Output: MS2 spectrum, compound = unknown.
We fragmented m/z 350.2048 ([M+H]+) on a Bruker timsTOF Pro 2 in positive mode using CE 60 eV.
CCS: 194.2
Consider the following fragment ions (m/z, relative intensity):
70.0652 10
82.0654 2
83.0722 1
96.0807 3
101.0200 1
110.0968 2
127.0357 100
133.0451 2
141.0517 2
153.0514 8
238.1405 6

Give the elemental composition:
C19H25F2N3O
Structure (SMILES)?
CC(C)c1nnc(CN2CCC(CCc3ccc(F)cc3F)CC2)o1
What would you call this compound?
4-[2-(2,4-difluorophenyl)ethyl]-1-{[5-(propan-2-yl)-1,3,4-oxadiazol-2-yl]methyl}piperidine
